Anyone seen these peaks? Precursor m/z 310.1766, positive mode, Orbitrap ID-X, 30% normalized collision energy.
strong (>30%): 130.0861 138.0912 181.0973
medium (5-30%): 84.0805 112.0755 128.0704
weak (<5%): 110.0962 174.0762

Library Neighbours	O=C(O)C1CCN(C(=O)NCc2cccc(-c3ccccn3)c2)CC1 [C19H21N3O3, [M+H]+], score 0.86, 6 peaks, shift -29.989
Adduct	[M+H]+
Neutral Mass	309.1689
Candidate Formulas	C15H23N3O4 (+1.5 ppm), C8H20F5N7 (-2.3 ppm), C16H19N7 (-2.8 ppm); 12 CHNOPSFCl formulas within 5 ppm
Formula	C15H23N3O4
Diagnostic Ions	84.0805 = tetrahydropyridinium (piperidine type)
Smiles	CC(C)(C)c1coc(CNC(=O)N2CCCC(C(=O)O)C2)n1
